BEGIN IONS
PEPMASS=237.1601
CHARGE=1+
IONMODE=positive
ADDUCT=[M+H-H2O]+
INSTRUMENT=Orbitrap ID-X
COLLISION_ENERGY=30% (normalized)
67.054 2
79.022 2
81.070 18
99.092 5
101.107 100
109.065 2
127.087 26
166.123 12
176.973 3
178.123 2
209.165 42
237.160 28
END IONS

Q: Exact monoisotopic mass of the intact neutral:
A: 254.1630
Q: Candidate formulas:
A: C13H22N2O3 (+1.4 ppm), C11H24F2N2S (+2.2 ppm), C10H23FN2O4 (-3.1 ppm); 4 CHNOPSFCl formulas within 5 ppm
Q: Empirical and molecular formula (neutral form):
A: C13H22N2O3
Q: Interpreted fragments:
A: 209.165 C12H21N2O+, 166.123 C10H16NO+, 127.087 C6H11N2O+, 101.107 C5H13N2+, 99.092 C5H11N2+, 81.070 C6H9+
Q: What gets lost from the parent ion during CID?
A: CO (carbon monoxide) to 209.165
Q: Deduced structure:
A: CN1CCN(C(=O)CC2(C(=O)O)CCCC2)CC1
